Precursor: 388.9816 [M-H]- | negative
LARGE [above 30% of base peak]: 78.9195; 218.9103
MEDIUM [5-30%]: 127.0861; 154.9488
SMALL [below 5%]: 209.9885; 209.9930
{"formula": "C13H15BrN2O5S", "smiles": "CN(CC(=O)NC1CC1)S(=O)(=O)c1cc(Br)cc(C(=O)O)c1", "name": "3-bromo-5-{[(cyclopropylcarbamoyl)methyl](methyl)sulfamoyl}benzoic acid", "instrument": "Bruker timsTOF Pro 2", "collision_energy": "40 eV", "ccs": "262.2"}
